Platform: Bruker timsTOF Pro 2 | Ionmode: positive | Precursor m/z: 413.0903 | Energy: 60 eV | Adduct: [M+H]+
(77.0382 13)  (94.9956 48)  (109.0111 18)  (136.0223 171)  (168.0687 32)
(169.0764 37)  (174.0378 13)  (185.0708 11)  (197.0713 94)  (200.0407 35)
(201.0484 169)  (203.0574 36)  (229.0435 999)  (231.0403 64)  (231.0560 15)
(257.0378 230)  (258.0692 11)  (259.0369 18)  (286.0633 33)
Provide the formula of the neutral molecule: C17H15F3N4O3S
SMILES: Cc1nc(-c2ccco2)nc2sc(C(=O)NCC(=O)NCC(F)(F)F)c(C)c12
